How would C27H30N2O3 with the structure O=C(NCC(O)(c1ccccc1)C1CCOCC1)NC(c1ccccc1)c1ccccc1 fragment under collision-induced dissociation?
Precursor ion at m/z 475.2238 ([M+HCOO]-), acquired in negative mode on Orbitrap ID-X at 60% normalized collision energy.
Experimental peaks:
|| Ion m/z || intensity || Ion ||
|| 41.9980 || 22 || CNO- ||
|| 44.9976 || 100 ||  ||
|| 74.0241 || 12 ||  ||
|| 102.0342 || 12 || C7H4N- ||
|| 112.0761 || 25 || C6H10NO- ||
|| 140.0709 || 22 || C7H10NO2- ||
|| 142.0865 || 60 || C7H12NO2- ||
|| 191.1067 || 17 || C12H15O2- ||
